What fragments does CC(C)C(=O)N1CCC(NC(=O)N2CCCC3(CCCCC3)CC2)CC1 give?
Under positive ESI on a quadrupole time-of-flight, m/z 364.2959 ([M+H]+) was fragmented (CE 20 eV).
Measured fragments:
153.1397; 190 [C9H17N2+]
168.1756; 225 [C11H22N+]
194.1550; 719 [C12H20NO+]
197.1294; 236 [C10H17N2O2+]
364.2968; 999 [C21H38N3O2+]
